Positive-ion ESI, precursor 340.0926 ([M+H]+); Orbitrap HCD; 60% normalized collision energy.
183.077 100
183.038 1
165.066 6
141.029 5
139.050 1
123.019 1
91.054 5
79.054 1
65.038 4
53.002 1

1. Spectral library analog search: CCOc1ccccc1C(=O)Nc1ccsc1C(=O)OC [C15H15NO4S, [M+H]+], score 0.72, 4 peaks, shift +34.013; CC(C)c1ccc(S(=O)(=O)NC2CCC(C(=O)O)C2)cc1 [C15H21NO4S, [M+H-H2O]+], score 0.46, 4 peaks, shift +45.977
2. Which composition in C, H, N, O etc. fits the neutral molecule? C15H15F2N3O2S
3. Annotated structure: O=C(Nc1ccc(SC(F)F)cc1)c1cc2n(n1)CCCC2O
